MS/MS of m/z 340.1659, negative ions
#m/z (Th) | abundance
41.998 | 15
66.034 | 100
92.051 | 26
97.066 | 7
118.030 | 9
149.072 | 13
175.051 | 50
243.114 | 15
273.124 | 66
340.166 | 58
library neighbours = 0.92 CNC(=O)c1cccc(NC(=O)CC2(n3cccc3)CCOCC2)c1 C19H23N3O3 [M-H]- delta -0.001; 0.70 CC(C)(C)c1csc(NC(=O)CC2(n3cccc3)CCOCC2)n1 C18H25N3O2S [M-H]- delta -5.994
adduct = [M-H]-
neutral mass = 341.1739
candidate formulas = C13H24N7O2P (+0.8 ppm), C19H23N3O3 (-2.2 ppm), C19H26ClF2N (+2.9 ppm); 21 CHNOPSFCl formulas within 5 ppm
formula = C19H23N3O3
fragments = 175.051 C9H7N2O2-; 92.051 C6H6N-; 66.034 C4H4N-
rdbe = 10
smiles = Cc1c(OCC(=O)N2CCN(c3ccccc3)CC2)c(=O)ccn1C
instrument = Orbitrap ID-X, MSn scans merged into one pseudo-MS2
collision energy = merged NCE 20/30/40/60
